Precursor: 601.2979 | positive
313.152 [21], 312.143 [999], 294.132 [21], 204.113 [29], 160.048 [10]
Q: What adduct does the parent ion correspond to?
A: [2M+Na]+
Q: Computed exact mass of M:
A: 289.1539
Q: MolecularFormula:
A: C14H19N5O2
Q: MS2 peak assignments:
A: 312.143 C14H19N5NaO2+
Q: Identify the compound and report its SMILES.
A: Cc1nc(C(=O)NCC2CCOC2c2nccn2C)c[nH]1
Q: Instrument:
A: Bruker timsTOF Pro 2
Q: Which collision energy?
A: 60 eV
Q: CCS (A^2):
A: 245.8
